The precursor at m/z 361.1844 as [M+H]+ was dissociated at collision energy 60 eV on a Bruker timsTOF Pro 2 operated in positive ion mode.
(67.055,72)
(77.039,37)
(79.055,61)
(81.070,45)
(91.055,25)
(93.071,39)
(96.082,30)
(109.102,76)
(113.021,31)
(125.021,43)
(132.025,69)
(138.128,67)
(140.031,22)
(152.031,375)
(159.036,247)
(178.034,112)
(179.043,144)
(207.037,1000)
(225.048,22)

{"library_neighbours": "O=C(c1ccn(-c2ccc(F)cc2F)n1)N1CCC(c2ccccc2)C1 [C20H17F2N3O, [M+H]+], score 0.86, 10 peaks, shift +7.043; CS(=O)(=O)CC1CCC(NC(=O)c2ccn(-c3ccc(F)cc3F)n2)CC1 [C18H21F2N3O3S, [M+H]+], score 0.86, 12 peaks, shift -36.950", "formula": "C19H22F2N4O", "smiles": "O=C(NC1CCC2CNCCC2C1)c1ccn(-c2ccc(F)cc2F)n1"}
